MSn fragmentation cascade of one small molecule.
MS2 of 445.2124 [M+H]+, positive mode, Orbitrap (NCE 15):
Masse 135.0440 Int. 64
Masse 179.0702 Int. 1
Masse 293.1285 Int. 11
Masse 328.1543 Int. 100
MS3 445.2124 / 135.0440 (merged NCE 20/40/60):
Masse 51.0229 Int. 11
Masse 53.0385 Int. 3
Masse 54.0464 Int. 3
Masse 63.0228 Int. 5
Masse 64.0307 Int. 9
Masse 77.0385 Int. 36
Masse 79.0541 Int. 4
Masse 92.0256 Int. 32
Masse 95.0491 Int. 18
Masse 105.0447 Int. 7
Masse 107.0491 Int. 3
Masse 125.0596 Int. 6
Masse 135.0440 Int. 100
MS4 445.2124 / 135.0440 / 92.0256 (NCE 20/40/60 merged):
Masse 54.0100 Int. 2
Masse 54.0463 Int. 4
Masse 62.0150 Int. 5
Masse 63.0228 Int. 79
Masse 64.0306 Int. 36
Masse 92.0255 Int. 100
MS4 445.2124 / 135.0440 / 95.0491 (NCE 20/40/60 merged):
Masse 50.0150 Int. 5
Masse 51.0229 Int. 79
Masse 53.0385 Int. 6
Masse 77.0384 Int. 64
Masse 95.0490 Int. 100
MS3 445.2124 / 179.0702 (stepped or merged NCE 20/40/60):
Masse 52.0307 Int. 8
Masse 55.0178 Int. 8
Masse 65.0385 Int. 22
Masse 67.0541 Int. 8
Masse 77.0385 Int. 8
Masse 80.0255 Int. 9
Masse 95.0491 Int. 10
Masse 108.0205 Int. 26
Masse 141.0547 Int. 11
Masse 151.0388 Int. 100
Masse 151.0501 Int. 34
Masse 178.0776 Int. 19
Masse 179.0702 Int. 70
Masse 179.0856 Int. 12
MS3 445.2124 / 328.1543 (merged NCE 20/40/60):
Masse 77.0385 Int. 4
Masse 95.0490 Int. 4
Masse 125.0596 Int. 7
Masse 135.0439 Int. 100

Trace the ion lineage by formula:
C27H29N2O4+, minus C19H22N2O2 gives C8H7O2+, minus C2H3O gives C6H4O+
C27H29N2O4+, minus C19H22N2O2 gives C8H7O2+, minus C2O gives C6H7O+
C27H29N2O4+, minus C8H7N gives C19H22NO4+
Question: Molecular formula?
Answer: C27H28N2O4
Question: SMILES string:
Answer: CCOc1ccc(C(CNC(=O)c2ccc(OC)cc2)c2c[nH]c3ccccc23)cc1OC
